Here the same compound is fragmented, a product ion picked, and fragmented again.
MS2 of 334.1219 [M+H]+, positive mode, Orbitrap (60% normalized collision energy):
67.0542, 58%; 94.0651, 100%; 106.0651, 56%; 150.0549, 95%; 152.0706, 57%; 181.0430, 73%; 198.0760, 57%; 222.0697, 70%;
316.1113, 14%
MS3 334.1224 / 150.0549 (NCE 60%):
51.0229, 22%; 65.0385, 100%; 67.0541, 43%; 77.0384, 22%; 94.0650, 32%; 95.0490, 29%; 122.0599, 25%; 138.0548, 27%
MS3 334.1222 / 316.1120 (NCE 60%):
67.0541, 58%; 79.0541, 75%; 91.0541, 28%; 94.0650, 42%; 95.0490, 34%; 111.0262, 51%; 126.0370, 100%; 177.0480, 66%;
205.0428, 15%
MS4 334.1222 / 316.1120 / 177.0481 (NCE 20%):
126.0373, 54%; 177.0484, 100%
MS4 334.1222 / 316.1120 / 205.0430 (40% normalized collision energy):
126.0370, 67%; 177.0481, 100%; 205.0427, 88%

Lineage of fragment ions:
C16H20N3O3S+, minus C8H12N2OS gives C8H8NO2+
C16H20N3O3S+, minus H2O gives C16H18N3O2S+
Question: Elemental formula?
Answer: C16H19N3O3S
Question: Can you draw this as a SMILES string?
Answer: C1CCCc2nc(NC(=O)c3coc(C4CCOCC4)n3)sc21
